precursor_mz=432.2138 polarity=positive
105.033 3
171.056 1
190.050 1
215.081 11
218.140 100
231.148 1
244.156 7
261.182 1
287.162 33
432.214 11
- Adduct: [M+H]+
- Mass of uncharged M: 431.2070
- Best-fit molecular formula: C23H25N7O2
- Which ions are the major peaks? 287.162 C14H19N6O+, 218.140 C11H16N5+, 215.081 C12H11N2O2+
- Degree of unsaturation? 15
- Putative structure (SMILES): O=C(NCCn1ncc2c(N3CCCCCC3)ncnc21)c1cc(-c2ccccc2)on1
- Which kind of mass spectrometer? Orbitrap ID-X
- Collision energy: NCE 45%
